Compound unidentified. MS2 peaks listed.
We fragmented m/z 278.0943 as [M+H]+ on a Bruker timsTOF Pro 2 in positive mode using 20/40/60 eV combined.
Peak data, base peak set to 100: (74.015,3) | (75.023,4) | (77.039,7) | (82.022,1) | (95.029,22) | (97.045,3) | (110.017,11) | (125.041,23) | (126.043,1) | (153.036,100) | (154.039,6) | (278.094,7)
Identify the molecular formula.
C13H12FN3O3
Contained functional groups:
amide, methoxy, benzene ring, pyrimidine, aryl fluoride
Tentative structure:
COc1cc(C(=O)Nc2cc(C)[nH]c(=O)n2)ccc1F
